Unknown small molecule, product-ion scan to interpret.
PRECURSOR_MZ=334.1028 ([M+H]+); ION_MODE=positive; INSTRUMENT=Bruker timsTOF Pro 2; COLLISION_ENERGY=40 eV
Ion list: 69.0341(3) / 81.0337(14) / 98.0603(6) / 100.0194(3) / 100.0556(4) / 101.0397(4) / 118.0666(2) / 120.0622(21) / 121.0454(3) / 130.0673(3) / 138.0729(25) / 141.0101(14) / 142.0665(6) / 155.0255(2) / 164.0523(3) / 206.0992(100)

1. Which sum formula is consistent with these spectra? C15H18ClF2NO3
2. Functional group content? amide; alcohol; benzene ring; pyrrolidine; aryl chloride
3. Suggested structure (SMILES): O=C(CCCOc1ccc(Cl)cc1)N1CC(F)(F)CC1CO
